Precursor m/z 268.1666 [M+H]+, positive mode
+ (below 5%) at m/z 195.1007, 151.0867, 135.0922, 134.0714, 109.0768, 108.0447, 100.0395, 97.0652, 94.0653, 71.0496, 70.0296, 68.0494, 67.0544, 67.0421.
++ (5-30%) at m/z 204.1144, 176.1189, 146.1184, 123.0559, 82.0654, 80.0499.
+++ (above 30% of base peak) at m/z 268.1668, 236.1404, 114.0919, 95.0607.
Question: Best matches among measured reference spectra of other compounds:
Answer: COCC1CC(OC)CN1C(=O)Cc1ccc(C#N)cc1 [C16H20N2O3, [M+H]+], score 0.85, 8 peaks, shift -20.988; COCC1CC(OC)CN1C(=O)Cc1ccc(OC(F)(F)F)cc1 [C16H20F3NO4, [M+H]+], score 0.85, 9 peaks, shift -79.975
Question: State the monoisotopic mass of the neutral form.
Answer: 267.1583
Question: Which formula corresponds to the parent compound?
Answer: C13H21N3O3
Question: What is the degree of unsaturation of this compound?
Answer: 5
Question: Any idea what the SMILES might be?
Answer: COCC1CC(OC)CN1C(=O)Cc1ccnn1C
Question: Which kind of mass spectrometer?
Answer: Bruker timsTOF Pro 2
Question: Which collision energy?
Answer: 20/40/60 eV combined
Question: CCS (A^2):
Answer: 163.7
